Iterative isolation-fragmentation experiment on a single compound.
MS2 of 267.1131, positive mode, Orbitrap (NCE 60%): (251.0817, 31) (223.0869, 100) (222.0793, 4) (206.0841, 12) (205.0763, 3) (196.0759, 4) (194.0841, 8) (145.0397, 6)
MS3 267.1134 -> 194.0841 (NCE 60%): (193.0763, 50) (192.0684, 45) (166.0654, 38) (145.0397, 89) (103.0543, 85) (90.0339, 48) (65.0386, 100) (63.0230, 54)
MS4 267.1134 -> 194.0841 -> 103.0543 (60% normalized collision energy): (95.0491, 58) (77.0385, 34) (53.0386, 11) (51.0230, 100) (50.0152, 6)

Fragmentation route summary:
C16H15N2O2+ -(C3H5O2)-> C13H10N2+
Q: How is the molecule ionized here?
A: [M+H]+
Q: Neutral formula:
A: C16H14N2O2
Q: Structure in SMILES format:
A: COc1cc2ncc(-c3ccccc3)nc2cc1OC
